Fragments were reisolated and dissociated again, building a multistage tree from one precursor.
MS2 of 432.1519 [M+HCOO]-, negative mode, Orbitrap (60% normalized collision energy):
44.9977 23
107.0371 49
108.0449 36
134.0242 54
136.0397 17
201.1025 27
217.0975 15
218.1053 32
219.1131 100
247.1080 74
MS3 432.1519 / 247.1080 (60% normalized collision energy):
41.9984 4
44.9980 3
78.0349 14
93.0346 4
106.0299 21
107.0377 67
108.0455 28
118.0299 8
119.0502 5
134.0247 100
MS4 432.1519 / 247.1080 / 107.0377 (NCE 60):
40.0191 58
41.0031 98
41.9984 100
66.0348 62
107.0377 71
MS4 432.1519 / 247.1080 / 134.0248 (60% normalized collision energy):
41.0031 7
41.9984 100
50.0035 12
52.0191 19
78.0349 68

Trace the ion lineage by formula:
C19H22N5O7-, minus C6H7N3O4 gives C13H15N2O3-, minus C7H10NO2 gives C6H5NO-
C19H22N5O7-, minus C6H7N3O4 gives C13H15N2O3-, minus C6H11NO gives C7H4NO2-
Formula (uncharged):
C18H21N5O5
SMILES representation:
Cc1noc(CNC(=O)N2CCC(C(=O)Nc3ccc4c(c3)OCO4)CC2)n1
